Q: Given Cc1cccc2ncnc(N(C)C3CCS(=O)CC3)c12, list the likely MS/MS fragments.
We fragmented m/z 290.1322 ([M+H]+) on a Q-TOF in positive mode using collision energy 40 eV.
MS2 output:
major [30-100%]: 174.1031 [C10H12N3+]
moderate [5-30%]: 117.0378 [C5H9OS+] 172.0880 [C10H10N3+] 99.0272 [C5H7S+]
minor [0-5%]: 145.0767 [C9H9N2+] 200.1190 [C12H14N3+] 158.0718 [C9H8N3+] 146.0840 89.0063 [C3H5OS+] 290.1325 [C15H20N3OS+]
Ion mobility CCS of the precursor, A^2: 168.4
